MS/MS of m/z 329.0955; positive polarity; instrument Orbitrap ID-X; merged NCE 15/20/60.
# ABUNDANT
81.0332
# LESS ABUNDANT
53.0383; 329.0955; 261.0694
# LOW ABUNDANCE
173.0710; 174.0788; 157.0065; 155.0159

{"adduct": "[M+H]+", "candidate_formulas": "C17H16N2O3S (+0.2 ppm), C17H13F5O (-1.3 ppm), C16H18ClFO4 (+1.4 ppm), C14H20ClF3OS (+2.1 ppm), C9H20N4O5S2 (+2.2 ppm); 40 CHNOPSFCl formulas within 5 ppm", "formula": "C17H16N2O3S", "smiles": "Cc1ccc(S(=O)(=O)N(Cc2ccco2)c2ccccn2)cc1"}
